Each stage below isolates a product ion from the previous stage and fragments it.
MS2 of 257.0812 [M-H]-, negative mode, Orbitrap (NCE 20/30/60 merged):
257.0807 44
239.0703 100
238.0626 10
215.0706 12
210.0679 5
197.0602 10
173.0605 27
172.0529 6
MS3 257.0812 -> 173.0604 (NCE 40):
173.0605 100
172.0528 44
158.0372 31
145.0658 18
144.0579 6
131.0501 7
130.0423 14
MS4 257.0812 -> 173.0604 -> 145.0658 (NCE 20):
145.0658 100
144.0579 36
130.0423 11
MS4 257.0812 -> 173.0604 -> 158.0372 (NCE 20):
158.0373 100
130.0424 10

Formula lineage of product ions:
C15H13O4- -(C4H4O2)-> C11H9O2- -(CO)-> C10H9O-
C15H13O4- -(C4H4O2)-> C11H9O2- -(CH3)-> C10H6O2-
What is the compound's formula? C15H14O4
Any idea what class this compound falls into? Naphthalenes / Naphthols and derivatives
Biosynthetic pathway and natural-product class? Polyketides / Naphthalenes / Naphthalenes and derivatives
Annotated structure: CC(=O)c1c(O)cc2cccc3c2c1CC(C)(O)O3
Annotated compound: Beijinchrome D
Where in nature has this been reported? Nocardia beijingensis
